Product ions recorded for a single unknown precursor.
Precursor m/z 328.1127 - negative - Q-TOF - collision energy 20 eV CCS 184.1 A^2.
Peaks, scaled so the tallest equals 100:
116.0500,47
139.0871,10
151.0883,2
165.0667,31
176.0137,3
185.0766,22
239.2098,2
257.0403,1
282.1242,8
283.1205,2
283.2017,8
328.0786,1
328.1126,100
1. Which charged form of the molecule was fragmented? [M-H]-
2. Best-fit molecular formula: C17H19N3O2S
3. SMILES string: O=C(NCC1CC1)C1CSCN1C(=O)c1c[nH]c2ccccc12
